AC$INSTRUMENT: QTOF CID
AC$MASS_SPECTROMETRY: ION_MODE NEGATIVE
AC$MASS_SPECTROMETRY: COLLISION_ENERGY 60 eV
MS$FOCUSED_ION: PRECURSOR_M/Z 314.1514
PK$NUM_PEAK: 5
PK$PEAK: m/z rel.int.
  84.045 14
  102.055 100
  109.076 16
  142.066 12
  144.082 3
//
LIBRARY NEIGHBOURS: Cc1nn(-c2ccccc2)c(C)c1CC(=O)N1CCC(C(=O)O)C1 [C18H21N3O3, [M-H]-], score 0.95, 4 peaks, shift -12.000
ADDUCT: [M-H]-
FORMULA: C17H21N3O3
SMILES: c1ccc(-n2nc(C)c(CC(=O)NCCCC(=O)O)c2C)cc1
NAME: 4-[2-(3,5-dimethyl-1-phenyl-1H-pyrazol-4-yl)acetamido]butanoic acid
